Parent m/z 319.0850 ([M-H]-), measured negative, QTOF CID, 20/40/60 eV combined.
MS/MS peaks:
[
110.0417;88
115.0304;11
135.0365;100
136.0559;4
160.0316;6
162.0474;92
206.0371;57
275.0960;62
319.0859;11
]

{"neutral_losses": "CO2 (carbon dioxide) to 275.0960", "formula": "C14H13FN4O4", "groups": "carboxylic acid; amide; benzene ring; morpholine; aryl fluoride", "name": "4-[2-(4-fluorophenyl)-2H-1,2,3-triazole-4-carbonyl]morpholine-3-carboxylic acid", "smiles": "O=C(O)C1COCCN1C(=O)c1cnn(-c2ccc(F)cc2)n1"}
